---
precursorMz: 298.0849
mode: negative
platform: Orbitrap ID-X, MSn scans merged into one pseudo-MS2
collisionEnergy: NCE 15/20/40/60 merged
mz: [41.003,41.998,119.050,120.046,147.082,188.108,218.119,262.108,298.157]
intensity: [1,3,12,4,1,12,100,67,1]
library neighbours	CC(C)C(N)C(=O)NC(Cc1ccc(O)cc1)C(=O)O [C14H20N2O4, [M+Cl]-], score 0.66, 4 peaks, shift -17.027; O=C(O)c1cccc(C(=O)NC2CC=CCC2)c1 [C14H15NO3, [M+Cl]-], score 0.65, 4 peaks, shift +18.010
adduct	[M+Cl]-
formula	C14H17NO4
smiles	CC1(C)OCCC1NC(=O)c1ccc(C(=O)O)cc1
